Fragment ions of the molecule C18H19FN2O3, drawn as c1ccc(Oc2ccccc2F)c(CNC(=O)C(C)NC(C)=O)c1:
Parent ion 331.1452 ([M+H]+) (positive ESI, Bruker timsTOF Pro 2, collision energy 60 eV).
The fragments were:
over 30%: 152.063 [C12H8+] 153.070 [C12H9+] | 5 to 30%: 127.055 133.045 151.055 171.061 [C12H8F+] 173.075 [C12H10F+] 181.065 [C13H9O+] 183.061 [C13H8F+] 199.056 [C13H8FO+] 201.071 [C13H10FO+] | up to 5%: 77.039 [C6H5+] 91.054 [C7H7+] 122.026 145.047 146.053 149.041 159.061 [C11H8F+] 170.051 [C12H7F+] 186.049 [C12H7FO+]
CCS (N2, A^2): 248.5
